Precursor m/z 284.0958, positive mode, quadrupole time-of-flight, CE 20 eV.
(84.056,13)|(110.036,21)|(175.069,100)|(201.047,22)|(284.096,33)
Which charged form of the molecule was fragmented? [M+H]+
What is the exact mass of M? 283.0881
Molecular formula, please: C11H11F2N5O2
Proposed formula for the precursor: C11H12F2N5O2+
Determine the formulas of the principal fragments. 201.047 C8H7F2N2O2+, 175.069 C7H9F2N2O+, 84.056 C3H6N3+
rdbe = 8
Best-matching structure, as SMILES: O=C(Nc1cn[nH]c1)Nc1cccc(OCC(F)F)n1
